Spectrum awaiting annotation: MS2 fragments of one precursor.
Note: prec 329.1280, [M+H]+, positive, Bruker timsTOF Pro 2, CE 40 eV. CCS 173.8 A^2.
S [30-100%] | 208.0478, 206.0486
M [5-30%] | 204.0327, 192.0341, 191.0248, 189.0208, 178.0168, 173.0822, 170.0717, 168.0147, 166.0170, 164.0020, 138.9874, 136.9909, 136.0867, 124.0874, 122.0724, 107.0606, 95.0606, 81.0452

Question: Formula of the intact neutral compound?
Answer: C16H17ClN6
Question: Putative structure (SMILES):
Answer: CN(Cc1ncccn1)C1CCN(c2ncc(C#N)cc2Cl)C1
Question: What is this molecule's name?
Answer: 5-chloro-6-(3-{methyl[(pyrimidin-2-yl)methyl]amino}pyrrolidin-1-yl)pyridine-3-carbonitrile
